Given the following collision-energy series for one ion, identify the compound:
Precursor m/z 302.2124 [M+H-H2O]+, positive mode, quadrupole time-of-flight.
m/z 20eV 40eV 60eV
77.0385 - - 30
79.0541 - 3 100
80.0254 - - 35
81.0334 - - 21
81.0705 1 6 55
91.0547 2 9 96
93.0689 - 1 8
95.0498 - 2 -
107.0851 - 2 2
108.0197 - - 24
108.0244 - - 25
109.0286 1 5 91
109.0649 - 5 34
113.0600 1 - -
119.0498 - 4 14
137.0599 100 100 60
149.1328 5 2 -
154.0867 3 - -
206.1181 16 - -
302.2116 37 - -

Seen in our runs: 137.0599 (C8H9O2+) tops the low-energy scan, 79.0541 (C6H7+) tops the high-energy scan.
Which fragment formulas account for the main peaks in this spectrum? 206.1181 C12H16NO2+; 137.0599 C8H9O2+; 119.0498 C8H7O+; 109.0649 C7H9O+; 109.0286 C6H5O2+; 108.0197 C6H4O2+; 91.0547 C7H7+; 81.0705 C6H9+
Empirical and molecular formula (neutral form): C19H29NO3
Annotation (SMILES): CCCc1occc1C(=O)N1CCCC1C1CCCCC1(C)O
